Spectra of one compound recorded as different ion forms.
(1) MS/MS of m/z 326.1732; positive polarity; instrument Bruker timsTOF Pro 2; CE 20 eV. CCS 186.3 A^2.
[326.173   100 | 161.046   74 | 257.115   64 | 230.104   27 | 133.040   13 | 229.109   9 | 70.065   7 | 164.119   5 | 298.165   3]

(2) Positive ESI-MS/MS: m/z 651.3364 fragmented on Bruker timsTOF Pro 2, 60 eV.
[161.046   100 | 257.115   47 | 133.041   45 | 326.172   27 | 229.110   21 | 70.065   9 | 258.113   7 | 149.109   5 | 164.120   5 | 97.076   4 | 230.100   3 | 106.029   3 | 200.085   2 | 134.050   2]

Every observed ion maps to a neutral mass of 325.1659 from 326.1732 as [M+H]+, 325.1646 from 651.3364 as [2M+H]+.
Formula	C16H19N7O
Fragments	from the [M+H]+ precursor, 230.104 C11H12N5O+; 164.119 C9H14N3+; 161.046 C7H5N4O+; 133.040 C7H5N2O+; 70.065 C4H8N+
Smiles	Cc1n[nH]c(C)c1C1CCCN1C(=O)c1cnc2c(c1)nnn2C
